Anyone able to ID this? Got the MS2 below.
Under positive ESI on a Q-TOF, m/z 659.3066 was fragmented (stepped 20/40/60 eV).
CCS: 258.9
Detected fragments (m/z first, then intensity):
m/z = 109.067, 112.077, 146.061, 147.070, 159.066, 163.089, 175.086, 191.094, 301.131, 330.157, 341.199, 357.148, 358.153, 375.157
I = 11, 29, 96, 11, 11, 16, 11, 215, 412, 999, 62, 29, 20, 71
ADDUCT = [2M+H]+
NEUTRAL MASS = 329.1488
PRECURSOR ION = C32H39N10O6+
FRAGMENTS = 330.157 C16H20N5O3+; 191.094 C9H11N4O+
FORMULA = C16H19N5O3
RDBE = 10
GROUPS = amide, lactam, methoxy, benzene ring
SMILES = COc1cccc(-n2cc(NC(=O)C3(C)CCC(=O)NC3)nn2)c1
